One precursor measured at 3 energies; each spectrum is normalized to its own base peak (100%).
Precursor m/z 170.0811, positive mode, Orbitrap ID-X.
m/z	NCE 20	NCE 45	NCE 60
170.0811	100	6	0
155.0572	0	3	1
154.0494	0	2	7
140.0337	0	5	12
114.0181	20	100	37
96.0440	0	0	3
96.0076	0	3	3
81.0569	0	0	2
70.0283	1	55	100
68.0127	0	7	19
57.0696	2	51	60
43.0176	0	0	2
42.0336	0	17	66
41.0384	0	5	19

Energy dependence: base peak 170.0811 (C8H12NO3+) at low CE -> 70.0283 (C3H4NO+) at high CE.
1. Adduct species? [M+H]+
2. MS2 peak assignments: 140.0337 C6H6NO3+, 114.0181 C4H4NO3+, 70.0283 C3H4NO+, 68.0127 C3H2NO+, 57.0696 C4H9+, 42.0336 C2H4N+, 41.0384 C3H5+
3. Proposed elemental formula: C8H11NO3
4. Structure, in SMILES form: CC(C)(C)c1ncc(C(=O)O)o1
